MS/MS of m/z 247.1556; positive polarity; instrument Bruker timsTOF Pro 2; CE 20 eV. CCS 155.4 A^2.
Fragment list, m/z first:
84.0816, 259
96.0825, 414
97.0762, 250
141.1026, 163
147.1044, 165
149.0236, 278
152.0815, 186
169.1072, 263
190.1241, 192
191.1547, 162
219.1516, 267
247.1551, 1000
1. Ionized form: [M+H-NH3]+
2. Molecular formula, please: C13H21N5O
3. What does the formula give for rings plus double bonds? 6
4. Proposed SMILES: CCc1c(C(=O)NC2CC3(C2)CC3N)nnn1CC
5. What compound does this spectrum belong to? N-{1-aminospiro[2.3]hexan-5-yl}-1,5-diethyl-1H-1,2,3-triazole-4-carboxamide
